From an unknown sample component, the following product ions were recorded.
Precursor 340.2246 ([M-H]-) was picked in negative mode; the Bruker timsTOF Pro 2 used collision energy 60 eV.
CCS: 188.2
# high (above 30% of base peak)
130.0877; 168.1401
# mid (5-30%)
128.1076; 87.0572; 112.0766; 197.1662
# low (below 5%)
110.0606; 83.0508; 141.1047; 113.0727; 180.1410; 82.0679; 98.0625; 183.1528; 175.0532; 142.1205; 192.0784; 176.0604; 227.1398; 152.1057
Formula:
C17H31N3O4
Predicted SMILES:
CCN(CC)C(=O)N1CCCC(C(=O)NC(C(=O)O)C(C)(C)C)C1
